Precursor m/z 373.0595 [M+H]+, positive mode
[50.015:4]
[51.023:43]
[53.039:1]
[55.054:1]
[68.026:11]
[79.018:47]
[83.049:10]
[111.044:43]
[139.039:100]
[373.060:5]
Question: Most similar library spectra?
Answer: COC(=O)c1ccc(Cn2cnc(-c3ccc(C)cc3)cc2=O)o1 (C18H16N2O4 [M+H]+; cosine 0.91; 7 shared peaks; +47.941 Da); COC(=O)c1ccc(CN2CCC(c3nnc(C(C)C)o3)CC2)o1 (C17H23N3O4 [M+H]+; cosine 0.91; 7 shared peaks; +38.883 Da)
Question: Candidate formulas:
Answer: C10H19F3O7S2 (-0.6 ppm), C16H12N4O5S (-1.7 ppm), C8H17Cl2F3N6OS (+2.3 ppm); 94 CHNOPSFCl formulas within 5 ppm
Question: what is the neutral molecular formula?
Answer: C16H12N4O5S
Question: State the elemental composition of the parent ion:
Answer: C16H13N4O5S+
Question: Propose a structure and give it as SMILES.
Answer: COC(=O)c1ccc(CSc2n[nH]c(=O)c3cc(-c4ccco4)nn23)o1
Question: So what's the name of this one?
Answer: METHYL 5-({[2-(FURAN-2-YL)-4-OXO-4H,5H-PYRAZOLO[1,5-D][1,2,4]TRIAZIN-7-YL]SULFANYL}METHYL)FURAN-2-CARBOXYLATE
Question: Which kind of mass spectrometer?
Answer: Orbitrap ID-X, MSn scans merged into one pseudo-MS2
Question: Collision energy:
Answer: merged NCE 15/20/40/60
